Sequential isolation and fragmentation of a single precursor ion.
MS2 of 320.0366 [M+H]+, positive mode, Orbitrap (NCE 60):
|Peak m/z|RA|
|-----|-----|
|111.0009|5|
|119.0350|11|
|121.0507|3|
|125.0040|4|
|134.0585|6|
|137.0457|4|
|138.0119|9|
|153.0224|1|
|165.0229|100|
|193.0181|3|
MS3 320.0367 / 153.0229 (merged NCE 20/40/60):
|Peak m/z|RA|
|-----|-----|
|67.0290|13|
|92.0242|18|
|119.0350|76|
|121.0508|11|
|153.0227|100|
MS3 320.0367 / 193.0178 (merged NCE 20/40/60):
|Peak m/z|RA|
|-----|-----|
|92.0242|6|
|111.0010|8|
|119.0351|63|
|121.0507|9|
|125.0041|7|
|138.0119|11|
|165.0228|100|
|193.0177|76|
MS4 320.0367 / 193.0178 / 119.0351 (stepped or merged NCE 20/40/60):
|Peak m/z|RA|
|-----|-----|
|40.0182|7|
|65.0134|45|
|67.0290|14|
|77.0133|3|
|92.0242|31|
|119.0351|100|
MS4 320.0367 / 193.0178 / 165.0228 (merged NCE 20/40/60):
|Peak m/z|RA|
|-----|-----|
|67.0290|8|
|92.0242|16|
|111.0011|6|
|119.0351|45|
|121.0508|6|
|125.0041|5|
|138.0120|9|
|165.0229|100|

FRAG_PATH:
C13H11ClN5OS+, minus C8H6ClNO gives C5H5N4S+
C13H11ClN5OS+, minus C6H6ClN gives C7H5N4OS+, minus C2H2OS gives C5H3N4+
C13H11ClN5OS+, minus C6H6ClN gives C7H5N4OS+, minus CO gives C6H5N4S+
1. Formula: C13H10ClN5OS
2. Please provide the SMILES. O=C(CSc1ncnc2nc[nH]c12)Nc1ccccc1Cl
